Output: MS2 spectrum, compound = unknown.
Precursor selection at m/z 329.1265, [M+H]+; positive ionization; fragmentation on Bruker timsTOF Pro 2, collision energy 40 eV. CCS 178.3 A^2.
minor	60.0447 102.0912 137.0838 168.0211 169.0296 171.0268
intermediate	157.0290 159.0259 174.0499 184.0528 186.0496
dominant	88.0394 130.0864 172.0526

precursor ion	C15H22ClN2O4+
formula	C15H21ClN2O4
rdbe	6
smiles	COc1cc(Cl)c(C)cc1NC(=O)CN(CC(=O)O)C(C)C
